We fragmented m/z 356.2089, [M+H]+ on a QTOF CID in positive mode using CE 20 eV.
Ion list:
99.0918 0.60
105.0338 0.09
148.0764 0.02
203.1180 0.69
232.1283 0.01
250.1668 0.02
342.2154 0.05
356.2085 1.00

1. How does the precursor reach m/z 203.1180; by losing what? C7H11N3O
2. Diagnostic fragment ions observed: 105.0338 = benzoyl
3. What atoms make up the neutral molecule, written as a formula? C19H25N5O2
4. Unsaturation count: 10
5. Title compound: 2-(4-benzoylpiperazin-1-yl)-N-(1,3,5-trimethyl-1H-pyrazol-4-yl)acetamide
6. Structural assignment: O=C(CN1CCN(C(=O)c2ccccc2)CC1)Nc1c(C)nn(C)c1C
